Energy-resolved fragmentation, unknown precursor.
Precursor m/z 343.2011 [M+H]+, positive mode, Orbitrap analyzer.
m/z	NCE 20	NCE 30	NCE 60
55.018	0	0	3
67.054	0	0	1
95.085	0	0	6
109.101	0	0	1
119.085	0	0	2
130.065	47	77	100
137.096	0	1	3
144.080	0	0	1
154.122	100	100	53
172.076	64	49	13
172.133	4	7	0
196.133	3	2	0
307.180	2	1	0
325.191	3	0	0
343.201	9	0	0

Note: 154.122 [C9H16NO+] is the top peak at low CE, replaced by 130.065 [C9H8N+] once the energy is high.
1. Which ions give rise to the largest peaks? 172.076 C11H10NO+; 154.122 C9H16NO+; 130.065 C9H8N+
2. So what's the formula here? C20H26N2O3
3. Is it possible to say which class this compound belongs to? Organic acids and derivatives > Carboxylic acids and derivatives > Amino acids, peptides, and analogues
4. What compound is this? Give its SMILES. O=C(O)CC1(CNC(=O)CCc2c[nH]c3ccccc23)CCCCC1
